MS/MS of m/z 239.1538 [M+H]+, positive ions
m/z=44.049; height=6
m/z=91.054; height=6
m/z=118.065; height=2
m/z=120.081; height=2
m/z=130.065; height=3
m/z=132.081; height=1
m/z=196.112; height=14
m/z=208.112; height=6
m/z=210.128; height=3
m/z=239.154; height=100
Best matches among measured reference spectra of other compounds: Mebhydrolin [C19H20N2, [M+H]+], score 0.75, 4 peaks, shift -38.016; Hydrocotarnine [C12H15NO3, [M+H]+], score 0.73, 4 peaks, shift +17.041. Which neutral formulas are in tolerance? C6H16F2N8 (-0.3 ppm), C8H22N4O2S (+0.7 ppm), C16H18N2 (-2.0 ppm). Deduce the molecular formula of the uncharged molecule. C16H18N2. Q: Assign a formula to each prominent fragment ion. 208.112 C15H14N+; 196.112 C14H14N+; 130.065 C9H8N+; 91.054 C7H7+; 44.049 C2H6N+. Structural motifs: tertiary amine, aniline nitrogen, benzene ring. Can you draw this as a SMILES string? CN1Cc2c(N)cccc2C(c2ccccc2)C1. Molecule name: Nomifensine. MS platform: Orbitrap ID-X. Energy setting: NCE 20%.
